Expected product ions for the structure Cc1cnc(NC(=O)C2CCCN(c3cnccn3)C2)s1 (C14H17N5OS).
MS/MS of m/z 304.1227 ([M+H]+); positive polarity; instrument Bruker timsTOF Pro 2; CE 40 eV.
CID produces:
79.030	2 (C4H3N2+)
94.065	6 (C6H8N+)
97.040	5
108.056	25 (C5H6N3+)
115.033	14 (C4H7N2S+)
122.072	5 (C6H8N3+)
127.033	3 (C5H7N2S+)
134.072	26 (C7H8N3+)
162.103	100 (C9H12N3+)
166.069	3
172.088	7 (C10H10N3+)
190.098	16 (C10H12N3O+)
